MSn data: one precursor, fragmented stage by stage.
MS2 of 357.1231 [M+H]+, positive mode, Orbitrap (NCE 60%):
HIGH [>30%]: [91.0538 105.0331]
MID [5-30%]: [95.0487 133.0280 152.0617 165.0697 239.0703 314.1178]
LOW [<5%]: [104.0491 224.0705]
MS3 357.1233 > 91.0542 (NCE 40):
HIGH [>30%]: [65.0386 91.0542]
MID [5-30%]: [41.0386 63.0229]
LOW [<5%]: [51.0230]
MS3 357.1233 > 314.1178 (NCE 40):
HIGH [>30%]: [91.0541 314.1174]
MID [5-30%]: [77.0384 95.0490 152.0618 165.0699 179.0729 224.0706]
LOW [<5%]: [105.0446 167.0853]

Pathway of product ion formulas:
C22H17N2O3+ -(C15H10N2O3)-> C7H7+
C22H17N2O3+ -(CHNO)-> C21H16NO2+
Q: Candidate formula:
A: C22H16N2O3
Q: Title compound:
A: benzyl 3-(5-phenyl-1,3,4-oxadiazol-2-yl)benzoate
Q: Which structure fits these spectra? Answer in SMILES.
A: O=C(OCc1ccccc1)c1cccc(-c2nnc(-c3ccccc3)o2)c1
